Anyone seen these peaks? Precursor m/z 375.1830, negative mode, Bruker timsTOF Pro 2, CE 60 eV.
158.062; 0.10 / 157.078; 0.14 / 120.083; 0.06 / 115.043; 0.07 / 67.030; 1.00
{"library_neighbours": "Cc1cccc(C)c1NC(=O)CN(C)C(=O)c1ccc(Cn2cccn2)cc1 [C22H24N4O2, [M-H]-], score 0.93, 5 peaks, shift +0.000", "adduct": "[M-H]-", "neutral_mass": "376.1899", "candidate_formulas": "C14H26ClFN8O (+0.2 ppm), C22H24N4O2 (+0.9 ppm), C19H28ClF3N2 (+2.6 ppm), C15H29FN6S2 (+6.3 ppm), C16H29ClN4O4 (+6.8 ppm); 70 CHNOPSFCl formulas within 10 ppm", "formula": "C22H24N4O2", "fragments": "158.062 C10H8NO-, 157.078 C10H9N2-, 67.030 C3H3N2-", "rdbe": "13", "smiles": "CCc1ccccc1NC(=O)CN(C)C(=O)c1ccc(Cn2cccn2)cc1"}
